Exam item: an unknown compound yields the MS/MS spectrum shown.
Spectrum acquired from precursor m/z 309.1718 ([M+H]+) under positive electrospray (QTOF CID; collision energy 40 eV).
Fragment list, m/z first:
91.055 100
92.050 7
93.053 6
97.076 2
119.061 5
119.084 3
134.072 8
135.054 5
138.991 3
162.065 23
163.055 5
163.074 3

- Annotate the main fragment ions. 162.065 C8H8N3O+; 134.072 C7H8N3+; 119.084 C9H11+; 92.050 C6H6N+; 91.055 C7H7+
- Lost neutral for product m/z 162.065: C10H13N
- Deduce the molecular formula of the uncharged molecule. C18H20N4O
- Key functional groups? secondary amine, benzene ring, pyridine
- Any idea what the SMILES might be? CCC(NCc1nc(-c2cc(C)ccn2)no1)c1ccccc1
